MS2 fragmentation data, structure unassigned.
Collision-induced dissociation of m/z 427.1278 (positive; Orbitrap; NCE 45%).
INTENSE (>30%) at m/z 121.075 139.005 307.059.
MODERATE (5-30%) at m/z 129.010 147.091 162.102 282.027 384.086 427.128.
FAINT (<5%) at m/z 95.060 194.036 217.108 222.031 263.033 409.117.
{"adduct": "[M+H]+", "formula": "C20H19ClN6O3", "smiles": "Cn1c(=O)c(C(=O)N2CCN(c3ccccn3)CC2)nn(-c2ccc(Cl)cc2)c1=O"}
